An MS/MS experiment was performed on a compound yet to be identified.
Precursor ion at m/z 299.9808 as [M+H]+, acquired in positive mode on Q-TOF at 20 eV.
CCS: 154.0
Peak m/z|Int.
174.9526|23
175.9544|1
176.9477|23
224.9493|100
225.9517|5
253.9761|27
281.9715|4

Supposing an [M+H]+ ion, M works out to 299.9808 - 1.0073 = 298.9735 Da.
Mass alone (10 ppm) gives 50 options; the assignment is C8H7F2NO5S2, error +0.5 ppm, RDBE 5.
Fragment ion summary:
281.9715 C8H6F2NO4S2+, loss of water (H2O)
253.9761 C7H6F2NO3S2+, loss of formic acid (or H2O + CO) (CH2O2)
224.9493 C6H3F2O3S2+, loss of glycine (C2H5NO2)
176.9477 C5H2FO2S2+, loss of C3H6FNO3
Pieces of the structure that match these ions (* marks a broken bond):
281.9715 *C(=O)CNC(=O)c1sccc1S(=O)(=O)C(F)F
253.9761 *CNC(=O)c1sccc1S(=O)(=O)C(F)F
224.9493 *C(=O)c1sccc1S(=O)(=O)C(F)F
So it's O=C(O)CNC(=O)c1sccc1S(=O)(=O)C(F)F, which fits C8H7F2NO5S2.
Some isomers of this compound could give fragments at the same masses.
